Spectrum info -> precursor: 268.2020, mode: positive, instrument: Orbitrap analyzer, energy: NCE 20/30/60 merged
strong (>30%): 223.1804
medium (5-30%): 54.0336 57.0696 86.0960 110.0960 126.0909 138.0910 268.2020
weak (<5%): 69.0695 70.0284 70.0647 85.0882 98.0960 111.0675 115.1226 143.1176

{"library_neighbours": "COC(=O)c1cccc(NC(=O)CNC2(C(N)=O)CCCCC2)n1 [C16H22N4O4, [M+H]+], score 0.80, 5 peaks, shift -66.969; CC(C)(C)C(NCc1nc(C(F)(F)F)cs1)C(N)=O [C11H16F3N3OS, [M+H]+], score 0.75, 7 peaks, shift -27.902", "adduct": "[M+H]+", "formula": "C14H25N3O2", "fragments": "223.1804 C13H23N2O+, 138.0910 C8H12NO+, 126.0909 C7H12NO+, 110.0960 C7H12N+, 98.0960 C6H12N+, 86.0960 C5H12N+, 57.0696 C4H9+, 54.0336 C3H4N+", "diagnostic_ions": "57.0696 = butyl cation", "smiles": "CC(C)(C)c1coc(CNC(C)(C(N)=O)C(C)C)n1"}
